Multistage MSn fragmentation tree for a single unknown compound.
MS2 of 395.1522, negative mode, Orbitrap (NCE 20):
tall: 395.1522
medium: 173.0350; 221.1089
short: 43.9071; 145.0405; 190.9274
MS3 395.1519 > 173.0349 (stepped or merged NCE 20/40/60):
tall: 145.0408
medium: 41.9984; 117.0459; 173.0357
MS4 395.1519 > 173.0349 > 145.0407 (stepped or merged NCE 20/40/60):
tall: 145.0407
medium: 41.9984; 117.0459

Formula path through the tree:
C21H20FN4O3- -(C12H15FN2O)-> C9H5N2O2- -(CO)-> C8H5N2O-
Determine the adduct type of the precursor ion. [M-H]-. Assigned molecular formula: C21H21FN4O3. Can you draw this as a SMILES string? O=C(Nc1cccc(F)c1)C1CCN(C(=O)Cn2c(=O)[nH]c3ccccc32)CC1.
